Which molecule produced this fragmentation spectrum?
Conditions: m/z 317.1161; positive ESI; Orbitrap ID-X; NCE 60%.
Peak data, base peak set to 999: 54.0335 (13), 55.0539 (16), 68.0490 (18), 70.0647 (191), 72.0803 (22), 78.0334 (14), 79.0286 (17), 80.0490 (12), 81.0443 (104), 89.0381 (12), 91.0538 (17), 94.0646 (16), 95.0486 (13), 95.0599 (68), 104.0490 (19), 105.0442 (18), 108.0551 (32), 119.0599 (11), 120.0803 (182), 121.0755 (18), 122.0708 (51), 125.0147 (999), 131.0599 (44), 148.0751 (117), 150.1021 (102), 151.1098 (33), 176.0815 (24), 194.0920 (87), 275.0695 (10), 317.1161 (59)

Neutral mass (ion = [M+H]+): 317.1161 - 1.0073 = 316.1088 Da.
Elemental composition C16H17ClN4O (-0.8 ppm, RDBE 10), picked from 30 formulas within 5 ppm.
Fragment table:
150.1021 C8H12N3+, loss of C8H6ClNO
131.0599 C8H7N2+, loss of C8H11ClN2O
125.0147 C7H6Cl+, loss of C9H12N4O; chlorobenzyl
122.0708 C6H8N3+, loss of C10H10ClNO
108.0551 C5H6N3+, loss of C11H12ClNO
81.0443 C4H5N2+, loss of C12H13ClN2O
70.0647 C4H8N+, loss of C12H10ClN3O; pyrrolinium (proline/pyrrolidine immonium)
Matched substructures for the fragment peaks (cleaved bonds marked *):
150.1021 *c1ccc(N2CCCC2)nn1
125.0147 *Cc1ccccc1Cl
81.0443 *c1ccc(*)nn1
70.0647 *N1CCCC1
All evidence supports C16H17ClN4O with the connectivity O=C(NCc1ccccc1Cl)c1ccc(N2CCCC2)nn1.
